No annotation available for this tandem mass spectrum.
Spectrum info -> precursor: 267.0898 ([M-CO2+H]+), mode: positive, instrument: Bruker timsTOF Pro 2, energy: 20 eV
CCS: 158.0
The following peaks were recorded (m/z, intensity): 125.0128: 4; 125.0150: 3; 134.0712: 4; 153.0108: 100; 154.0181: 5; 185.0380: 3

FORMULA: C14H15ClN2O4
GROUPS: carboxylic acid; amide; benzene ring; piperazine; aryl chloride
SMILES: Cc1cccc(C(=O)N2CCN(C(=O)C(=O)O)CC2)c1Cl
NAME: 2-[4-(2-chloro-3-methylbenzoyl)piperazin-1-yl]-2-oxoacetic acid
